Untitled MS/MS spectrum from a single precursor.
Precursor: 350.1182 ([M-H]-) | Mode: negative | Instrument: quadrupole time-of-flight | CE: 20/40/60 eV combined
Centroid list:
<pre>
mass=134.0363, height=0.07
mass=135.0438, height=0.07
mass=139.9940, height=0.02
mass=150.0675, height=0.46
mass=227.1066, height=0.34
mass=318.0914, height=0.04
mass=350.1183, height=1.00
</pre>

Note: [M-H]- assumed; M = 350.1182 + 1.0073 = 351.1255 Da.
74 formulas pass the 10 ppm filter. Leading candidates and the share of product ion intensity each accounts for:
C16H21N3O4S +0.6 ppm, 100%
C14H23F2N3OS2 +1.2 ppm, 100%
C15H19FN5O2P -1.6 ppm, 100%
C15H23ClFNO5 +1.7 ppm, 100%
C13H19F2N3O6 +3.7 ppm, 100%
The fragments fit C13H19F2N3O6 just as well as C16H21N3O4S, but the true formula is C16H21N3O4S (+0.6 ppm, RDBE 8).
Formulas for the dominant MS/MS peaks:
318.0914 C15H16N3O3S-, loss of methanol (CH4O)
150.0675 C7H8N3O-, loss of C9H12O3S
134.0363 C6H4N3O-, loss of C10H16O3S
Structural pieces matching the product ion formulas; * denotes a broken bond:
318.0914 *CCS(=O)(=O)c1ccc(C(=O)Nc2cc(C(C)C)n[nH]2)cc1
150.0675 *C(=O)Nc1cc(C(C)C)n[nH]1
Assigned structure COCCS(=O)(=O)c1ccc(C(=O)Nc2cc(C(C)C)n[nH]2)cc1; molecular formula C16H21N3O4S.
